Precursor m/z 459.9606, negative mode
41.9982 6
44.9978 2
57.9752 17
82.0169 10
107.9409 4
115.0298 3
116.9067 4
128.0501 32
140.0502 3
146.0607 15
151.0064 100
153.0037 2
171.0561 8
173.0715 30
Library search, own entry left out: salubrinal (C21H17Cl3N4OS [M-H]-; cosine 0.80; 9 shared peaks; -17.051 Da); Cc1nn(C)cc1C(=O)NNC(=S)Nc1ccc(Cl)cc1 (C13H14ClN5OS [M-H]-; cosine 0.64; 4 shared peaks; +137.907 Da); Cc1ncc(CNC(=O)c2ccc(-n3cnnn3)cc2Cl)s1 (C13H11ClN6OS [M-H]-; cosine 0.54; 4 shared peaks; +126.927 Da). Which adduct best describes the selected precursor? [M-H]-. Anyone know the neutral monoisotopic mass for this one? 460.9690. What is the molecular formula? C18H15Cl4N3OS. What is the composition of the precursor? C18H14Cl4N3OS-. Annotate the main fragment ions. 173.0715 C10H9N2O-, 171.0561 C10H7N2O-, 146.0607 C9H8NO-, 128.0501 C9H6N-, 57.9752 CNS-. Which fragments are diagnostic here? 41.9982 = cyanate. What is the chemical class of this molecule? Phenylpropanoids and polyketides > Cinnamic acids and derivatives > Cinnamic acid amides. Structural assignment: O=C(C=Cc1ccccc1)NC(NC(=S)Nc1ccc(Cl)cc1)C(Cl)(Cl)Cl. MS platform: Orbitrap ID-X. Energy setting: NCE 60.
